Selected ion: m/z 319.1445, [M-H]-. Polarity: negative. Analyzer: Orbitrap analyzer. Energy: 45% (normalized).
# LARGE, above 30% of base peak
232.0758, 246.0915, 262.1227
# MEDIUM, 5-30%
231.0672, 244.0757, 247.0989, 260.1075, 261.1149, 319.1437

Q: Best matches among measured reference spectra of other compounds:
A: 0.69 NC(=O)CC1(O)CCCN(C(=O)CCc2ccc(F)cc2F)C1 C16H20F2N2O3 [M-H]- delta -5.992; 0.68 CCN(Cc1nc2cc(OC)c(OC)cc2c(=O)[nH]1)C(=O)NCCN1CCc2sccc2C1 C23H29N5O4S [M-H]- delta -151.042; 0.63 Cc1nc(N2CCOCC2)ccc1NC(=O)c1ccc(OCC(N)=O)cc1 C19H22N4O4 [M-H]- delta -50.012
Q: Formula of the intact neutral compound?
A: C20H20N2O2
Q: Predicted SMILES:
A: COc1cccc(-c2[nH]c3ccccc3c2C2CCC(=O)N2C)c1
